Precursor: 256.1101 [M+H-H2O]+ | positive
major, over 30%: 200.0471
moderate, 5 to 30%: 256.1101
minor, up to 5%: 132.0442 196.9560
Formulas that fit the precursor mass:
C13H20ClNO3 (+0.8 ppm), C12H20NO4P (+1.4 ppm), C6H20ClN7OS (-1.7 ppm), C14H15F4N (-2.5 ppm), C9H21FNO5P (-2.7 ppm); 15 CHNOPSFCl formulas within 5 ppm
From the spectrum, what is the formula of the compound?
C13H20ClNO3
Give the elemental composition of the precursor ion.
C13H19ClNO2+
Report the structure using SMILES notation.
CC(C)(C)NCC(O)c1ccc(O)c(OC)c1Cl
Instrument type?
Orbitrap ID-X
Which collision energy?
20% (normalized)
